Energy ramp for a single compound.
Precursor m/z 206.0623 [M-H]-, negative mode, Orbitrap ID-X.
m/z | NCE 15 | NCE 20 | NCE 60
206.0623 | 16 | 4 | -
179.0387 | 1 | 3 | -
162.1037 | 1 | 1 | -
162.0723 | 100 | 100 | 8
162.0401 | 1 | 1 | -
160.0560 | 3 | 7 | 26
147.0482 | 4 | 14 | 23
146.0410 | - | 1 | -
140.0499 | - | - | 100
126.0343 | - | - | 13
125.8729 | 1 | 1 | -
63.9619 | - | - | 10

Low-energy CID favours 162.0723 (C10H9FN-), whereas high-energy CID favours 140.0499 (C10H6N-).
FRAGMENTS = 162.0723 C10H9FN-; 160.0560 C10H7FN-; 147.0482 C9H6FN-; 140.0499 C10H6N-; 126.0343 C9H4N-
FORMULA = C11H10FNO2
SMILES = Cc1[nH]c2ccc(F)cc2c1CC(=O)O
